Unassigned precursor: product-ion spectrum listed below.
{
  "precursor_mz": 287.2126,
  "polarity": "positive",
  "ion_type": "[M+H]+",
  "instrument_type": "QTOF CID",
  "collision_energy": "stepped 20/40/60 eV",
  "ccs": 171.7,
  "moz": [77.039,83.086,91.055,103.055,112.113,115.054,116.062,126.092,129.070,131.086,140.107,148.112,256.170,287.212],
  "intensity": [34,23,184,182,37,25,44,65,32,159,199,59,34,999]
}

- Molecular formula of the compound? C18H26N2O
- What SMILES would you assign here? CCC1C(C(=O)NCC2(c3ccccc3)CC2)CCN1C
- Title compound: rac-(2R,3S)-2-ethyl-1-methyl-N-[(1-phenylcyclopropyl)methyl]pyrrolidine-3-carboxamide
